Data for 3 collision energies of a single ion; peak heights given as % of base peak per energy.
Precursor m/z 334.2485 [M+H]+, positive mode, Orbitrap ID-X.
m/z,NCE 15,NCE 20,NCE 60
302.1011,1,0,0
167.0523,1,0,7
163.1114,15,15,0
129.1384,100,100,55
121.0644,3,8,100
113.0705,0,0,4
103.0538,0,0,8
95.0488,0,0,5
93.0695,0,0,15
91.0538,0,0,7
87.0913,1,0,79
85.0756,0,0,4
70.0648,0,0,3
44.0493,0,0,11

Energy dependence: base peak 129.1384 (C7H17N2+) at low CE -> 121.0644 (C8H9O+) at high CE.
Proposed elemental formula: C19H31N3O2
Compound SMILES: CC(C)Oc1ccc(C(C)NC(=O)N2CCN(C(C)C)CC2)cc1
